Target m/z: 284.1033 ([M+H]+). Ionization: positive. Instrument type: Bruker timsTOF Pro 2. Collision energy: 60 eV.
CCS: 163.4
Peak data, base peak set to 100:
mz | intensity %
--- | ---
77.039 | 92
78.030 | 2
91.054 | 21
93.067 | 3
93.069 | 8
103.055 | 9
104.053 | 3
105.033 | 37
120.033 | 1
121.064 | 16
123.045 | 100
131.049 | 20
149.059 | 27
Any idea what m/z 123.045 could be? C7H7O2+. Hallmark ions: 91.054 = benzyl/tropylium, 77.039 = phenyl. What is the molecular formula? C15H13N3O3. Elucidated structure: O=c1n(Cc2ccc3c(c2)OCCO3)nc2ccccn12.
